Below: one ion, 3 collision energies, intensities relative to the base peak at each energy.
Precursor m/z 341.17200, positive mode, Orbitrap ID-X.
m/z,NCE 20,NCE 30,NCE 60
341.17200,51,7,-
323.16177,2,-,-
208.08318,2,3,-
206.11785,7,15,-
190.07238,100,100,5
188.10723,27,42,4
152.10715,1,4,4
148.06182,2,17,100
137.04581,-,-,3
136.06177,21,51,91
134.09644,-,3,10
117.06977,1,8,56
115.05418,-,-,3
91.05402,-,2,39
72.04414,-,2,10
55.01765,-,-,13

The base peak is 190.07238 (C8H8N5O+) when the collision energy is low and 148.06182 (C6H6N5+) when it is high.
{"adduct": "[M+H]+", "fragments": "206.11785 C12H16NO2+; 190.07238 C8H8N5O+; 188.10723 C12H14NO+; 148.06182 C6H6N5+; 136.06177 C5H6N5+; 134.09644 C9H12N+; 117.06977 C9H9+; 91.05402 C7H7+", "formula": "C17H20N6O2", "class": "Carboxylic acids and derivatives", "smiles": "c1nc(NCCC(=O)NC(CO)Cc2ccccc2)c2[nH]cnc2n1"}
